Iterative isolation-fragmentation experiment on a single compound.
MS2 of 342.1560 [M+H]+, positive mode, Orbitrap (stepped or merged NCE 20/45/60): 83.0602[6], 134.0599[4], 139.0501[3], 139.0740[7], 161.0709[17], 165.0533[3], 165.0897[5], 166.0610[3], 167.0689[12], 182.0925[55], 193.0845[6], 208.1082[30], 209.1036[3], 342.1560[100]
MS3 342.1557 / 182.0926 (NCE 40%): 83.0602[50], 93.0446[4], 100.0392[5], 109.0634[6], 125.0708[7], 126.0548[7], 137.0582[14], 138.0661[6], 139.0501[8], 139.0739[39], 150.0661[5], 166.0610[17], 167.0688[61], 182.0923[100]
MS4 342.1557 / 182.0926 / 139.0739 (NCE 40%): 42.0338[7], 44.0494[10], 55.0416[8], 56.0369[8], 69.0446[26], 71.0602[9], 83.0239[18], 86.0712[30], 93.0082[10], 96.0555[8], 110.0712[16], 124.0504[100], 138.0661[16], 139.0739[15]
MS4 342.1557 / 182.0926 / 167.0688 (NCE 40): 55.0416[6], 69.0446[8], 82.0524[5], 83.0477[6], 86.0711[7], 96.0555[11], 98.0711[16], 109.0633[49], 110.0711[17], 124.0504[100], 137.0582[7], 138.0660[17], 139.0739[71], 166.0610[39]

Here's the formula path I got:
C17H20N5O3+, minus C9H8N2O gives C8H12N3O2+, minus C2H3O gives C6H9N3O+
C17H20N5O3+, minus C9H8N2O gives C8H12N3O2+, minus CH3 gives C7H9N3O2+
FORMULA	C17H19N5O3
SMILES	COc1cc(OC)nc(N2CCN(c3nc4ccccc4o3)CC2)n1
NAME	2-[4-(4,6-dimethoxypyrimidin-2-yl)piperazin-1-yl]-1,3-benzoxazole
